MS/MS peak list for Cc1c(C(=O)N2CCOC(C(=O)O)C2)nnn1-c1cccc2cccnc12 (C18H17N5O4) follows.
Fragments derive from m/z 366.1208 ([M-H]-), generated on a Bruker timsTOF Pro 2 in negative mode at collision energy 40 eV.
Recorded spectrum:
+++ (>30%) | 181.0777
++ (5-30%) | 130.0518	143.0617	209.0727	209.0827	250.1002
+ (<5%) | 169.0773	182.0485
